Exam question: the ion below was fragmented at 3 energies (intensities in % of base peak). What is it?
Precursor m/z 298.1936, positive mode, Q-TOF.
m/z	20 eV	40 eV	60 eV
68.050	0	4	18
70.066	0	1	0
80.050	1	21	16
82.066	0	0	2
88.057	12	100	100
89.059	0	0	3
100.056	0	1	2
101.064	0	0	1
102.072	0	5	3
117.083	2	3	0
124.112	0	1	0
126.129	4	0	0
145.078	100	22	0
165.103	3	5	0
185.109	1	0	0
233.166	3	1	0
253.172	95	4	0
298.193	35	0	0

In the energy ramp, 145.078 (C6H10FN2O+) starts as the base peak and 88.057 (C4H7FN+) ends as it.
1. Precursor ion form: [M+H]+
2. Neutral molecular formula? C15H24FN3O2
3. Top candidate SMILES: NC(=O)C1CC(F)CN1CC(=O)N(C1CCCC1)C1CC1
4. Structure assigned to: (2S,4R)-1-{[cyclopentyl(cyclopropyl)carbamoyl]methyl}-4-fluoropyrrolidine-2-carboxamide
